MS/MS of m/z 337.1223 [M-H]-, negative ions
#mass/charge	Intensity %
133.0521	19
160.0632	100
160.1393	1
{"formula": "C17H15FN6O", "smiles": "O=C(Nc1cccnc1-n1cncn1)NC1CC1c1ccc(F)cc1", "name": "3-[(1R,2S)-2-(4-fluorophenyl)cyclopropyl]-1-[2-(1H-1,2,4-triazol-1-yl)pyridin-3-yl]urea", "instrument": "Bruker timsTOF Pro 2", "collision_energy": "20 eV", "ccs": "182.0"}
